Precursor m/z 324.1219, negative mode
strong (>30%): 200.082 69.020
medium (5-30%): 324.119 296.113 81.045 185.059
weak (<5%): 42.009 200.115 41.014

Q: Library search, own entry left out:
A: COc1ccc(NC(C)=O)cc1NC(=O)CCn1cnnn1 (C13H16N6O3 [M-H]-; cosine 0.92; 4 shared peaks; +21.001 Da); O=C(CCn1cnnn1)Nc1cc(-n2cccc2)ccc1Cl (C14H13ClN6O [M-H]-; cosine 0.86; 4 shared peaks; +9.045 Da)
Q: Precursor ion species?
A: [M-H]-
Q: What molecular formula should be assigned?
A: C15H15N7O2
Q: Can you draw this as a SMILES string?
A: Cn1ccnc1C(=O)c1ccc(NC(=O)CCn2cnnn2)cc1
Q: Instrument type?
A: Orbitrap ID-X
Q: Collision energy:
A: stepped or merged NCE 15/20/30/60
